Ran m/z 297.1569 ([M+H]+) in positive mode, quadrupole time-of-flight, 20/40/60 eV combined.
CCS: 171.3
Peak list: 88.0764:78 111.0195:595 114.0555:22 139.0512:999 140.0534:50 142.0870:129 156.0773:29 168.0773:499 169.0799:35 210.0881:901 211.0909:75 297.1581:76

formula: C13H20N4O4
smiles: O=C(NCCC(=O)N1CCOCC1)c1cc(OCC)[nH]n1
